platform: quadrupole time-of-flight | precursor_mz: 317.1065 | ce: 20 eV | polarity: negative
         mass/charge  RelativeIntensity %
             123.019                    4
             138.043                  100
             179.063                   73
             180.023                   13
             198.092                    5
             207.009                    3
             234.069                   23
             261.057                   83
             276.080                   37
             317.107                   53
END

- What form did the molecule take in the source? [M-H]-
- How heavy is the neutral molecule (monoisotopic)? 318.1135
- Parent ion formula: C17H18ClN2O2-
- Assign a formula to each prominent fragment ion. 276.080 C15H15ClNO2-, 261.057 C14H12ClNO2-, 180.023 C9H7ClNO-, 179.063 C11H12Cl-, 138.043 C6H6N2O2-, 123.019 C5H3N2O2-
- Give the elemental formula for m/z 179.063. C11H12Cl-
- Which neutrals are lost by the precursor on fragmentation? C2H3N (acetonitrile) to 276.080
- What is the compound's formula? C17H19ClN2O2
- How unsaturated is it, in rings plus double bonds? 9
- functional_groups: amide, benzene ring, aryl chloride
- Deduced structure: Cc1noc(C)c1NC(=O)C1(c2cccc(Cl)c2)CCCC1
